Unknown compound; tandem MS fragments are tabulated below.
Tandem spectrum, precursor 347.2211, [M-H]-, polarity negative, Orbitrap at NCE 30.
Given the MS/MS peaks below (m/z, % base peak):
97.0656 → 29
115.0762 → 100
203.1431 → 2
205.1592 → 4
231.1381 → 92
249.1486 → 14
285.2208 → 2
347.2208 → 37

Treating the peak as [M-H]- leaves a neutral of 347.2211 + 1.0073 = 348.2284 Da.
9 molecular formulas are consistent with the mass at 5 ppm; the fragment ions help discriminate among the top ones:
C14H29FN6O3 -0.4 ppm, 99%
C17H28N6O2 +2.9 ppm, 93%
C21H32O4 -4.8 ppm, 100%
best_formula=C21H32O4 ppm_error=-4.8 rdbe=6
Annotated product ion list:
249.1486 C15H21O3-, loss of C6H10O
231.1381 C15H19O2-, loss of C6H12O2
205.1592 C14H21O-, loss of C7H10O3
115.0762 C6H11O2-, loss of C15H20O2
97.0656 C6H9O-, loss of C15H22O3
Substructure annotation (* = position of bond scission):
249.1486 *OC1CC(C(=C)C(=O)O)CC2C(=C)CCCC12C
231.1381 *C1CC(C(=C)C(=O)O)CC2C(=C)CCCC12C
205.1592 *OC1CC(C(*)=C)CC2C(=C)CCCC12C
115.0762 *OC(=O)CC(C)CC
ID: C=C(C(=O)O)C1CC(OC(=O)CC(C)CC)C2(C)CCCC(=C)C2C1  FORMULA: C21H32O4
What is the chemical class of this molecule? Prenol lipids / Sesquiterpenoids
